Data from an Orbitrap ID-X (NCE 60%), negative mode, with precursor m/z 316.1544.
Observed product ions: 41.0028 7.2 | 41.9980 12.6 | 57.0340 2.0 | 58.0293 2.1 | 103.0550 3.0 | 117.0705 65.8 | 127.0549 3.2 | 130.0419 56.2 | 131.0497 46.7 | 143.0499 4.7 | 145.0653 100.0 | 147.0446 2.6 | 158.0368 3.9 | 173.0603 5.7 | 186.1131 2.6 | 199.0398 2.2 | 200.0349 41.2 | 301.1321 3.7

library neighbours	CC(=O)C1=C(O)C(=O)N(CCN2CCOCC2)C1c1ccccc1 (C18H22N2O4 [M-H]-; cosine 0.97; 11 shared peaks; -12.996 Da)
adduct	[M-H]-
candidate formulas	C13H23F4NO3 (+0.9 ppm), C19H24FNS (+1.0 ppm), C11H20FN7O3 (+1.6 ppm), C18H23NO4 (-3.3 ppm), C9H25FN5O4P (-3.6 ppm); 13 CHNOPSFCl formulas within 5 ppm
formula	C18H23NO4
fragments	200.0349 C11H6NO3-; 145.0653 C10H9O-; 131.0497 C9H7O-; 130.0419 C9H6O-; 117.0705 C9H9-
diagnostic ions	41.9980 = cyanate
groups	lactam, ketone, benzene ring
smiles	CC(=O)C1=C(O)C(=O)N(CCCOC(C)C)C1c1ccccc1
